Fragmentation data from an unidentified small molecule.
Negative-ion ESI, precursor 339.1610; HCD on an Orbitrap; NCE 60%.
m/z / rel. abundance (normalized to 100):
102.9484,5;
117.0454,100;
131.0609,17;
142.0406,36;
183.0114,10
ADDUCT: [M-H]-
FORMULA: C22H20N4
GROUPS: benzene ring, pyrimidine
SMILES: c1ccc(CNc2nc(NCc3ccccc3)c3ccccc3n2)cc1
NAME: DBeQ
